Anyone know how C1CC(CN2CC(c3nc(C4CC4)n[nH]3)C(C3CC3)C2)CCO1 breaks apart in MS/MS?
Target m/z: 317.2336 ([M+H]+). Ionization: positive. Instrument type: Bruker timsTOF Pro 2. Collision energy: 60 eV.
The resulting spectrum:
{68.0496, 36%} C4H6N+
{79.0541, 43%} C6H7+
{81.0447, 31%}
{81.0700, 31%} C6H9+
{110.0706, 50%} C5H8N3+
{122.0708, 40%} C6H8N3+
{123.0798, 38%} C8H11O+
{136.0869, 56%} C7H10N3+
{148.0873, 93%} C8H10N3+
{160.0870, 100%} C9H10N3+
{174.1019, 26%} C10H12N3+
{190.1346, 33%} C11H16N3+
Ion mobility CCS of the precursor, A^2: 179.8
